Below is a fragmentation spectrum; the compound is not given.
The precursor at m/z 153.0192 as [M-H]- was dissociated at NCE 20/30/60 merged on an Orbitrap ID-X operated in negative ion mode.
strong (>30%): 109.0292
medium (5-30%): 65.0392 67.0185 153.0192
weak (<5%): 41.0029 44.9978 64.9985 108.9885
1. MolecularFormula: C7H6O4
2. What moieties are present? carboxylic acid; phenol; benzene ring
3. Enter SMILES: O=C(O)c1cc(O)cc(O)c1
4. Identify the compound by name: 3,5-DIHYDROXYBENZOIC ACID
